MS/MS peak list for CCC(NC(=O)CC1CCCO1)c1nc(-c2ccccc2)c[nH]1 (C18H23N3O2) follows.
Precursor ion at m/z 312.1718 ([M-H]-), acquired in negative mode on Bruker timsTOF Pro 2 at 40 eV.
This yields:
mzs = np.array([98.0597, 110.0601, 128.0715, 183.0929, 200.1195])
intensities = np.array([0.02, 0.02, 0.38, 1.00, 0.28])
label = ["C5H8NO-", "C6H8NO-", "C6H10NO2-", "C12H11N2-", "C12H14N3-"]
CCS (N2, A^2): 182.2
